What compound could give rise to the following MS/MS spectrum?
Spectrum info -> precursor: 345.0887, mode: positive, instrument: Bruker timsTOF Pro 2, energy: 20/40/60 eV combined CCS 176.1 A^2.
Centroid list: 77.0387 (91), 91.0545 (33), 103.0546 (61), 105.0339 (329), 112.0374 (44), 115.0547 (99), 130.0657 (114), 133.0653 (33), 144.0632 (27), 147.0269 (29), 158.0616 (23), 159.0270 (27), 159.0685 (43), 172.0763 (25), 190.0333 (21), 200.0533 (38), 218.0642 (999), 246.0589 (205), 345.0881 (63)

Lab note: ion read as [M+H]+, so M = 345.0887 - 1.0073 = 344.0814 Da.
Mass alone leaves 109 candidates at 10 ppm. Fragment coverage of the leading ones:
C8H15F3N8S2 +0.3 ppm, 100%
C14H14F2N2O6 -1.7 ppm, 100%
C15H15F3N2O2S +2.3 ppm, 100%
C15H15F3N2O2S or C8H15F3N8S2? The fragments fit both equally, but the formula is C15H15F3N2O2S (+2.3 ppm, RDBE 8).
Formulas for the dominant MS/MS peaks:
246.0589 C13H12NO2S+, loss of C2H4F3N
200.0533 C12H10NS+, loss of C3H6F3NO2
130.0657 C9H8N+, loss of C6H8F3NO2S
112.0374 C3H5F3N+, loss of C12H11NO2S
77.0387 C6H5+, loss of C9H11F3N2O2S; phenyl
Proposed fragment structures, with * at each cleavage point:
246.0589 *C(=O)C(C)SCc1cc(-c2ccccc2)on1
77.0387 *c1ccccc1
Formula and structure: C15H15F3N2O2S; CC(SCc1cc(-c2ccccc2)on1)C(=O)NCC(F)(F)F
